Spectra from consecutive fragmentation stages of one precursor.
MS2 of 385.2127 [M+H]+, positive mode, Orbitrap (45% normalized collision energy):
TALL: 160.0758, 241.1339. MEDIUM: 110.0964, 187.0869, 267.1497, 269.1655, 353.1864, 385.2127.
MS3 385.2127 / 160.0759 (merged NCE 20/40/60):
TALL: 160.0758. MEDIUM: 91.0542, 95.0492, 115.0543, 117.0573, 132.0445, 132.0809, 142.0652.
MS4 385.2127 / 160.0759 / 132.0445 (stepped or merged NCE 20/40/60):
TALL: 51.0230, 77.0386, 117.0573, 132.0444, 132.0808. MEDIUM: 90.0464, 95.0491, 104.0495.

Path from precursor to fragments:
C22H29N2O4+, minus C12H19NO3 gives C10H10NO+, minus C2H4 gives C8H6NO+
{"formula": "C22H28N2O4", "smiles": "CCC1CN2CCC3(C(=O)Nc4ccccc43)C2CC1C(=COC)C(=O)OC"}
